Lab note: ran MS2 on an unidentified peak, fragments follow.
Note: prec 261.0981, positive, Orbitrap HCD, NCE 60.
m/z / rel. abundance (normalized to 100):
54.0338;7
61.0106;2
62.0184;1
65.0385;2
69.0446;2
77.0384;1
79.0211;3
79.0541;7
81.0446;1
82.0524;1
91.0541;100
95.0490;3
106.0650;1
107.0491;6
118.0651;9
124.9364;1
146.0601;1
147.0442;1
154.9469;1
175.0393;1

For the [M+H]+ case the neutral comes to 261.0981 - 1.0073 = 260.0908 Da.
Only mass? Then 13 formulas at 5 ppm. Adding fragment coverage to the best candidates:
C10H14F2N4S +0.4 ppm, 89%
C12H12N4O3 -0.4 ppm, 95%
C7H13ClN8O +2.8 ppm, 88%
C9H13FN4O4 -4.8 ppm, 94%
The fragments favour C12H12N4O3 (-0.4 ppm; RDBE 9).
Fragment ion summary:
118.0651 C8H8N+, loss of C4H5N3O3
91.0541 C7H7+, loss of C5H6N4O3; benzyl/tropylium
79.0541 C6H7+, loss of C6H6N4O3
54.0338 C3H4N+, loss of C9H9N3O3
Cleavage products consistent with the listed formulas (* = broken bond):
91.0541 *Cc1ccccc1
79.0541 *c1ccccc1
Matched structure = Benznidazole, C12H12N4O3, O=C(Cn1ccnc1[N+](=O)[O-])NCc1ccccc1
Class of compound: Allyl-type 1,3-dipolar organic compounds / Organic nitro compounds
